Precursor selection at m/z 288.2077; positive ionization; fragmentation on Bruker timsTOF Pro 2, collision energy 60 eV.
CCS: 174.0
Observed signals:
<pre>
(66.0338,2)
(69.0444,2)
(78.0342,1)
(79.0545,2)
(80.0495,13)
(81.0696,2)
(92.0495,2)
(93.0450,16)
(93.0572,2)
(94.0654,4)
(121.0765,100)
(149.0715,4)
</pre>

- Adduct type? [M+H]+
- Monoisotopic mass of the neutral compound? 287.1998
- Fragment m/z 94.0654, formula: C6H8N+
- Product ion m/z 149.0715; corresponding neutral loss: C9H17N
- State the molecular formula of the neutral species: C17H25N3O
- Count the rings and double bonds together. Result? 7
- Give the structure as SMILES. Cc1nccc(CCC(=O)N2CC3(CCC3)C2C(C)C)n1
